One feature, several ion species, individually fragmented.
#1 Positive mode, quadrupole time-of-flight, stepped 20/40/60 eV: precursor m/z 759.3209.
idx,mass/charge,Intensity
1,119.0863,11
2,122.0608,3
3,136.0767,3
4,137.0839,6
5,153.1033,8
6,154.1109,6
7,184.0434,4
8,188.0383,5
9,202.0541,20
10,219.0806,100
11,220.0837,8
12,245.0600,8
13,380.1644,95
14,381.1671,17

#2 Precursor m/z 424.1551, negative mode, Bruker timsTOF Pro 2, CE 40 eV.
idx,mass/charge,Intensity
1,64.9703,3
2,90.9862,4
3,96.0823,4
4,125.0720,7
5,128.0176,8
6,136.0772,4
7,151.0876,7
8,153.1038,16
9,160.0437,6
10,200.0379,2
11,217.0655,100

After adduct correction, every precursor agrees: 379.1568 from 759.3209 as [2M+H]+; 379.1569 from 424.1551 as [M+HCOO]-.
Question: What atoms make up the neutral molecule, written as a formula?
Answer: C18H25N3O4S
Question: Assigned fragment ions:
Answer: from the [M+HCOO]- precursor, 217.0655 C8H13N2O3S-, 153.1038 C8H13N2O-, 151.0876 C8H11N2O-, 128.0176 C5H6NOS-, 125.0720 C6H9N2O-
Question: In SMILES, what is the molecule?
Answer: CCc1cccc(CNC(=O)N2CC3(C2)C(C(=O)NC)CCS3(=O)=O)c1
